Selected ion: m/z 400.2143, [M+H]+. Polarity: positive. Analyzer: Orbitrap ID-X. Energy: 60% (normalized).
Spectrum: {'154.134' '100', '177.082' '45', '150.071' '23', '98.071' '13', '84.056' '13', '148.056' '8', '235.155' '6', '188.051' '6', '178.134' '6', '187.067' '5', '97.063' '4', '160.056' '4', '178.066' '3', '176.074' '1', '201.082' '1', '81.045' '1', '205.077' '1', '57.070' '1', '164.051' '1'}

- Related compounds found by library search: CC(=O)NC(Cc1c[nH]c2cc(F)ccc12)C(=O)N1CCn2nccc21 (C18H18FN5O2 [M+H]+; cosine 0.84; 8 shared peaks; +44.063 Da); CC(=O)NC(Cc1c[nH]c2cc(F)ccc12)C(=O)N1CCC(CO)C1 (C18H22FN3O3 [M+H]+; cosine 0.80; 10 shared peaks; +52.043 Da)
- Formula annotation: C21H26FN5O2
- Major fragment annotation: 177.082 C10H10FN2+; 154.134 C8H16N3+; 150.071 C9H9FN+
- Number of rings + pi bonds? 11
- Which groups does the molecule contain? amide; benzene ring; indole; pyrazole; aryl fluoride
- Give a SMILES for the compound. CC(=O)NC(Cc1c[nH]c2cc(F)ccc12)C(=O)Nc1cc(CC(C)(C)C)[nH]n1
- State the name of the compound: N-[3-(2,2-dimethylpropyl)-1H-pyrazol-5-yl]-2-acetamido-3-(6-fluoro-1H-indol-3-yl)propanamide
